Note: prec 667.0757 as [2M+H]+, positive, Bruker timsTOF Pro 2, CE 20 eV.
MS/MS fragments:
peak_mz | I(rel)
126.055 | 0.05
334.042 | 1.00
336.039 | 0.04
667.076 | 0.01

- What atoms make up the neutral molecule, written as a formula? C15H12ClN3O2S
- Annotated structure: O=C1CC(c2nc(-c3sc4ccccc4c3Cl)no2)CCN1
